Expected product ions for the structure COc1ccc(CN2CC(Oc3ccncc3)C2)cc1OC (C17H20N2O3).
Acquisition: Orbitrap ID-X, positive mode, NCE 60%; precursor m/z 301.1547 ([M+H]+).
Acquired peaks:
Product m/z:
80.0617 91.0539 107.0489 108.0567 135.0440 136.0519 151.0753
rel_int:
2.1 5.5 16.9 8.8 4.6 3.8 100.0
ion:
[C6H8+] [C7H7+] [C7H7O+] [C7H8O+] [C8H7O2+] [C8H8O2+] [C9H11O2+]
